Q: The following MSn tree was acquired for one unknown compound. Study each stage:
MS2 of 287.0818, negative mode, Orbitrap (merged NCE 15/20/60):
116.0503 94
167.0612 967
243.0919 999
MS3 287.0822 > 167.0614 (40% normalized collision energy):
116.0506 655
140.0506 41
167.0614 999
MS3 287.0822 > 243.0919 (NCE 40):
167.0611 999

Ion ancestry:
C18H11N2O2- -(C7H4O2)-> C11H7N2-
C18H11N2O2- -(CO2)-> C17H11N2-
Determine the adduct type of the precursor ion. [M-H]-
Identify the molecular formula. C18H12N2O2
How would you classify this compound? Substituted pyrroles
Proposed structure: N#CC(=Cc1cn(-c2ccccc2)c2ccccc12)C(=O)O
